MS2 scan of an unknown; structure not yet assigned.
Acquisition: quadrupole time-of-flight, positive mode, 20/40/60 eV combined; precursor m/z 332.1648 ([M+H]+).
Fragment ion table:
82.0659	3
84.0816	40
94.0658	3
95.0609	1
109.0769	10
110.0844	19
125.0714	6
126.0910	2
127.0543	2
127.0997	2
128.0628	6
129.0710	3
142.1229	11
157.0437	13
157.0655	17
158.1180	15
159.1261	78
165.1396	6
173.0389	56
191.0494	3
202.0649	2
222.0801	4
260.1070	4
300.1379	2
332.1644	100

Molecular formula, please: C14H25N3O4S. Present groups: methoxy; sulfonamide; morpholine; pyrazole. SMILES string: COCC1CN(S(=O)(=O)c2c(C)nn(C)c2C)CC(C)(C)O1.
